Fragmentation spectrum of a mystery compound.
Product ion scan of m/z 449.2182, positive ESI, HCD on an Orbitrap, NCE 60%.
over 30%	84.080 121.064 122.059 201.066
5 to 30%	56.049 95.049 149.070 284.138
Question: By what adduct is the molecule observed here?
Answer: [M+H]+
Question: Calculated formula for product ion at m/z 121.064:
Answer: C8H9O+
Question: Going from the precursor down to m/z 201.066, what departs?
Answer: C14H20N2O2
Question: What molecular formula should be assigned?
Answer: C25H28N4O4
Question: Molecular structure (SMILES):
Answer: COc1ccc(-n2nc(N3CCCC(C(=O)NCc4cccc(OC)c4)C3)ccc2=O)cc1
Question: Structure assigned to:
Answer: 1-[1-(4-METHOXYPHENYL)-6-OXO-1,6-DIHYDROPYRIDAZIN-3-YL]-N-[(3-METHOXYPHENYL)METHYL]PIPERIDINE-3-CARBOXAMIDE
